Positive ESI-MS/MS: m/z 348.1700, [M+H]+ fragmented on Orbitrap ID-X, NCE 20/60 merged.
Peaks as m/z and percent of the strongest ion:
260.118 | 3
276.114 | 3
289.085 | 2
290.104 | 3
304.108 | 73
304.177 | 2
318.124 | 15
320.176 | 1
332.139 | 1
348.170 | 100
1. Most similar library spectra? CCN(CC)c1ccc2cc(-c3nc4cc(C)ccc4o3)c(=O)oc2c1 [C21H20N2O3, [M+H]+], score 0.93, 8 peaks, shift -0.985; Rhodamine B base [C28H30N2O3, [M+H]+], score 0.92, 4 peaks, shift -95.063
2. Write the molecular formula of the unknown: C21H21N3O2
3. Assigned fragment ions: 318.124 C19H16N3O2+; 304.108 C18H14N3O2+; 276.114 C17H14N3O+
4. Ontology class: Phenylpropanoids and polyketides > Coumarins and derivatives
5. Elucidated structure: CCN(CC)c1ccc2cc(-c3nc4ccccc4n3C)c(=O)oc2c1
6. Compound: Coumarin 30
